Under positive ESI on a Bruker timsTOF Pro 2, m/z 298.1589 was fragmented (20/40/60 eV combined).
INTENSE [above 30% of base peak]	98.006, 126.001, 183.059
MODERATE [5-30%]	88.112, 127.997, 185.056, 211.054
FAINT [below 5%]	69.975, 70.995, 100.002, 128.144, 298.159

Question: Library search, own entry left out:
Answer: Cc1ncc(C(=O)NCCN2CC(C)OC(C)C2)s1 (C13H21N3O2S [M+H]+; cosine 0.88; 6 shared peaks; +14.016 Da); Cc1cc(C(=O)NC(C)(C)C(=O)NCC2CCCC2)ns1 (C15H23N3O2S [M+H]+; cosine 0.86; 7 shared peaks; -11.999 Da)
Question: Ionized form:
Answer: [M+H]+
Question: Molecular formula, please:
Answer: C14H23N3O2S
Question: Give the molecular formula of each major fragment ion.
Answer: 211.054 C9H11N2O2S+; 183.059 C8H11N2OS+; 126.001 C5H4NOS+; 98.006 C4H4NS+; 88.112 C5H14N+
Question: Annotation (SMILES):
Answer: Cc1cc(C(=O)NC(C)(C)C(=O)NCC(C)(C)C)ns1
